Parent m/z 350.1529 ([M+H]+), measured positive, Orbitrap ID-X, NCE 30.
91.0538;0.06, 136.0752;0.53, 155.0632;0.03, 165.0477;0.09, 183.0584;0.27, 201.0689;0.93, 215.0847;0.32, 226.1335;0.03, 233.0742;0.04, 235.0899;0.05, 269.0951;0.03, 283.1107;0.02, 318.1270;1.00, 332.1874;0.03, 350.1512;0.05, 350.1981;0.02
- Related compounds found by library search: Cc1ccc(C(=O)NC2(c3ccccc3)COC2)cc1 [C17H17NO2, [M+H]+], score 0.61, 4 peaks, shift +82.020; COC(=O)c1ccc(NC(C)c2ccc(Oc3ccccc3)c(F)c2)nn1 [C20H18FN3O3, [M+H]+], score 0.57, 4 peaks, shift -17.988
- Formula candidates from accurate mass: C15H25F2N3S2 (-0.5 ppm), C17H23N3O3S (-1.1 ppm), C11H26Cl2FN5O2 (+2.5 ppm), C17H20F5NO (-2.5 ppm), C12H23F4N3O2S (+2.6 ppm); 31 CHNOPSFCl formulas within 5 ppm
- Formula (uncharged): C17H23N3O3S
- Best-matching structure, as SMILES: COC(=O)c1nc(NC(=O)CCCn2cccc2)sc1CC(C)C
